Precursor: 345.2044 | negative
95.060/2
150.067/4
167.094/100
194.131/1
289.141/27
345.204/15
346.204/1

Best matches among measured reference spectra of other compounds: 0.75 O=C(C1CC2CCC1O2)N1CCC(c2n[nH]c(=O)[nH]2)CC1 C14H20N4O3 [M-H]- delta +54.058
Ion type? [M-H]-
What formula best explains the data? C17H26N6O2
Which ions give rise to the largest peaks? 289.141 C13H17N6O2-; 167.094 C7H11N4O-; 150.067 C7H8N3O-
Anyone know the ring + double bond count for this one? 8
Tentative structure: CCc1c(C(=O)N2CCC(c3nc(=O)[nH][nH]3)CC2)cnn1C(C)(C)C
What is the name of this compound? 5-[1-(1-tert-butyl-5-ethyl-1H-pyrazole-4-carbonyl)piperidin-4-yl]-2,3-dihydro-1H-1,2,4-triazol-3-one
Instrument: Bruker timsTOF Pro 2
Energy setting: 40 eV
Collision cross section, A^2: 205.5
